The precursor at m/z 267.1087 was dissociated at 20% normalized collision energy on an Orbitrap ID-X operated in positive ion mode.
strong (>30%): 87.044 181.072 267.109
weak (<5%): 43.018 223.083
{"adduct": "[M+H]+", "formula": "C11H14N4O4", "fragments": "181.072 C7H9N4O2+; 87.044 C4H7O2+; 43.018 C2H3O+", "class": "Imidazopyrimidines / Purines and purine derivatives", "smiles": "Cn1c(=O)c2c(ncn2CC2OCCO2)n(C)c1=O", "name": "Doxofylline"}
